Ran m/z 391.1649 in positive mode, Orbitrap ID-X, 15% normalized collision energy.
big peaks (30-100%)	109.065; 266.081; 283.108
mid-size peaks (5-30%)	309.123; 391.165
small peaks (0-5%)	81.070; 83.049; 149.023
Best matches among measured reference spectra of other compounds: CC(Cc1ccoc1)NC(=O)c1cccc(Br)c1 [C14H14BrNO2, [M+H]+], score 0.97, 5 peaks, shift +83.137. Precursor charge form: [M+H]+. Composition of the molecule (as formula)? C23H22N2O4. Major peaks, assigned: 283.108 C16H15N2O3+, 266.081 C16H12NO3+, 109.065 C7H9O+. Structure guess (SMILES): CCN1C(=O)c2ccccc2Oc2ccc(C(=O)NC(C)Cc3ccco3)cc21. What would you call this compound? 10-ETHYL-N-[1-(2-FURYL)-2-PROPANYL]-11-OXO-10,11-DIHYDRODIBENZO[B,F][1,4]OXAZEPINE-8-CARBOXAMIDE.
